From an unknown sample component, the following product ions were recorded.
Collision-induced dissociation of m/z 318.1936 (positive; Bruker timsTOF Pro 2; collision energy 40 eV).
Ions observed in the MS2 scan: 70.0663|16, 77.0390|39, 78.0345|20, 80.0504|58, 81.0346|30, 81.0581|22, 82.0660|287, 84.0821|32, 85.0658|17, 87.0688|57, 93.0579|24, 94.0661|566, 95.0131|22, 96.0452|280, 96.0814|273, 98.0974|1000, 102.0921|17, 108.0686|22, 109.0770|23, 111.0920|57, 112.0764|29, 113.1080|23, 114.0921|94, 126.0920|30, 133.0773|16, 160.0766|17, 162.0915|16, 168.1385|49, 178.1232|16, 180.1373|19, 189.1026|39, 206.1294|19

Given [M+H]+, one obtains M = 318.1936 - 1.0073 = 317.1863 Da.
10 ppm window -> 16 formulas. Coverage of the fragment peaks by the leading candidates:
C13H24FN5O3 0.0 ppm, 97%
C14H28N3O3P -1.6 ppm, 97%
C15H28ClN3O2 -2.1 ppm, 94%
C16H23N5O2 +3.6 ppm, 100%
C13H27N5O2S -7.0 ppm, 97%
Most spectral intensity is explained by C16H23N5O2; it sits at +3.6 ppm with RDBE 8.
Main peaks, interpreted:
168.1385 C10H18NO+, loss of C6H6N4O
114.0921 C6H12NO+, loss of C10H12N4O
98.0974 C6H12N+, loss of C10H12N4O2
96.0814 C6H10N+, loss of C10H14N4O2
96.0452 C5H6NO+, loss of C11H18N4O
94.0661 C6H8N+, loss of C10H16N4O2
82.0660 C5H8N+, loss of C11H16N4O2
80.0504 C5H6N+, loss of C11H18N4O2
77.0390 C6H5+, loss of C10H19N5O2
Substructure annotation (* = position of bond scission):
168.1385 *C1CCN(C(=O)C(C)(C)C)CC1
98.0974 *CC1CCN(*)CC1
96.0814 *CC1CCN(*)CC1
96.0452 *N(*)C(=O)C(C)(C)C
Record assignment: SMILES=CC(C)(C)C(=O)N1CCC(Cn2nnc(-c3ccco3)n2)CC1; formula=C16H23N5O2
